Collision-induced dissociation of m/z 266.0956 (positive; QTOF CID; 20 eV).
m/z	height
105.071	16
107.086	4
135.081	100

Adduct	[M+H]+
Formula	C12H15N3O2S
Fragments	135.081 C9H11O+, 107.086 C8H11+, 105.071 C8H9+
Groups	methoxy; benzene ring
Smiles	COc1ccc(C)cc1Cn1cnnc1S(C)=O
